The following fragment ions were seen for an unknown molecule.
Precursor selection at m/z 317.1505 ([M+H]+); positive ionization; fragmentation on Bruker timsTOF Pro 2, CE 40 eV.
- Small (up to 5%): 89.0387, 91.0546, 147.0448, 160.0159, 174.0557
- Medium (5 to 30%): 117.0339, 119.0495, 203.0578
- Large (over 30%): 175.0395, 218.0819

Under [M+H]+, neutral M equals 317.1505 - 1.0073 = 316.1432 Da.
Within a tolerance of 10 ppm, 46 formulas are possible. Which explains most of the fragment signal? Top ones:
C10H20N8O2S +0.7 ppm, 93%
C17H20N2O4 +2.9 ppm, 100%
C15H22F2N2OS +3.6 ppm, 98%
C12H21ClN6O2 +5.6 ppm, 90%
C8H19F3N8S +8.5 ppm, 98%
Tie-break: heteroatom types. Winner C17H20N2O4 (+2.9 ppm, RDBE 9); runner-up C8H19F3N8S needs more element kinds.
Breaking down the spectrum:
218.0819 C12H12NO3+, loss of C5H9NO
203.0578 C11H9NO3+, loss of C6H12NO
175.0395 C10H7O3+, loss of C7H14N2O
119.0495 C8H7O+, loss of C9H14N2O3
117.0339 C8H5O+, loss of C9H16N2O3
Formula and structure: C17H20N2O4; CCCC1C(=O)NCCN1C(=O)c1cc2cccc(OC)c2o1
Closely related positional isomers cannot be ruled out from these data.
